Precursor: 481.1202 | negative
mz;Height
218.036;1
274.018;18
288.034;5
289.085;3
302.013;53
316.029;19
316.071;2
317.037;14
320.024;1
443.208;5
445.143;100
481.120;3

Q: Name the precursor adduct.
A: [M+Cl]-
Q: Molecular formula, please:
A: C22H24ClFN4O3
Q: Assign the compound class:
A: Diazanaphthalenes / Benzodiazines
Q: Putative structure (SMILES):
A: COc1cc2ncnc(Nc3ccc(F)c(Cl)c3)c2cc1OCCCN1CCOCC1
Q: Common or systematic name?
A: Gefitinib
Q: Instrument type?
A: Orbitrap ID-X
Q: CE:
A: NCE 15/20/60 merged
